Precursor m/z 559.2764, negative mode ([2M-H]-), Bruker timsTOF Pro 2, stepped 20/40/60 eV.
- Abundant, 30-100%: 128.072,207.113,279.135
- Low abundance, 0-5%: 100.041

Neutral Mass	280.1423
Formula	C14H20N2O4
Fragments	279.135 C14H19N2O4-; 207.113 C11H15N2O2-; 128.072 C6H10NO2-
Rdbe	6
Smiles	Cc1noc(C)c1CCC(=O)N(CCC(=O)O)C1CC1
